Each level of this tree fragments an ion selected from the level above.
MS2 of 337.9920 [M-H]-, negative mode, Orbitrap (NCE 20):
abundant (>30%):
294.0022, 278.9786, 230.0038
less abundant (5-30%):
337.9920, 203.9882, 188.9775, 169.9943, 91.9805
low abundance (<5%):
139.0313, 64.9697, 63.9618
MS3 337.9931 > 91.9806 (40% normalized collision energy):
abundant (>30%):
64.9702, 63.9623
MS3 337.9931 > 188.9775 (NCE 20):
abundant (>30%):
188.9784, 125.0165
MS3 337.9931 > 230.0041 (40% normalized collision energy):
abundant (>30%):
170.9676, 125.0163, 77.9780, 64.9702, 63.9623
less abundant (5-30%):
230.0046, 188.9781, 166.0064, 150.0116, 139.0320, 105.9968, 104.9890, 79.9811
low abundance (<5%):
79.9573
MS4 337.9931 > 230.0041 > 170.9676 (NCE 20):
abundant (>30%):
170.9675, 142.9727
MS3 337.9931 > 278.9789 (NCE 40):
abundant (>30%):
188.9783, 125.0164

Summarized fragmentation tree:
C11H13ClNO5S2- -(C10H11ClO3S)-> CH2NO2S-
C11H13ClNO5S2- -(C4H7NO3S)-> C7H6ClO2S-
C11H13ClNO5S2- -(C2H4O3S)-> C9H9ClNO2S- -(C2H5NO)-> C7H4ClOS-
C11H13ClNO5S2- -(C2H3O2)-> C9H10ClNO3S2-
formula: C11H14ClNO5S2
smiles: O=S(=O)(NCC[S+](C)[O-])c1cc(Cl)cc(C(=O)O)c1C
